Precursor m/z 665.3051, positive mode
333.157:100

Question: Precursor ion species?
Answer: [2M+H]+
Question: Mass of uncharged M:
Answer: 332.1485
Question: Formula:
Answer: C16H20N4O4
Question: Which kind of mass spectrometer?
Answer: Bruker timsTOF Pro 2
Question: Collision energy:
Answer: 20 eV
Question: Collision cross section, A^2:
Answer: 251.7
